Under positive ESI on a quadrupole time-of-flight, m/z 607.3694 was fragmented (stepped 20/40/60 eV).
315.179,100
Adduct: [2M+Na]+
Formula: C15H24N4O2
Fragments: 315.179 C15H24N4NaO2+
